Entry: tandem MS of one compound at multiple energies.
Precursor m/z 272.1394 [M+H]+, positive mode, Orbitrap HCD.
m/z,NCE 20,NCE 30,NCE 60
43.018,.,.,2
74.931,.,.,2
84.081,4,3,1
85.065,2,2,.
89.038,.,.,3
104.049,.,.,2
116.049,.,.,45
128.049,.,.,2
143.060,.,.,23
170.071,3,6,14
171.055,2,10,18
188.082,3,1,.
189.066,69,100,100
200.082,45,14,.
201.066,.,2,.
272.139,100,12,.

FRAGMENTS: 200.082 C11H10N3O+; 171.055 C10H7N2O+; 170.071 C10H8N3+; 143.060 C9H7N2+
FORMULA: C15H17N3O2
SMILES: CC1(CNC(=O)c2cnc(-c3ccccc3)[nH]2)COC1
